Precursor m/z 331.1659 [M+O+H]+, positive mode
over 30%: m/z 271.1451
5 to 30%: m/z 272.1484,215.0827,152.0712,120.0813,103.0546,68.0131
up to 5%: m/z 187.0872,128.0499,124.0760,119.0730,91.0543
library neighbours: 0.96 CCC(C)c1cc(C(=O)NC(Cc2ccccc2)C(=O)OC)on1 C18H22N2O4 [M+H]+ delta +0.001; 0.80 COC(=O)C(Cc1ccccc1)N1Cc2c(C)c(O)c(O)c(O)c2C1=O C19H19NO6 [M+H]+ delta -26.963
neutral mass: 314.1630
formula: C18H22N2O3
smiles: c1cc(C(CNC(=O)c2ccccc2O)N(C)C)ccc1OC
name: N-[2-(dimethylamino)-2-(4-methoxyphenyl)ethyl]-2-hydroxybenzamide
instrument: Bruker timsTOF Pro 2
collision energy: 20/40/60 eV combined
ccs: 178.9
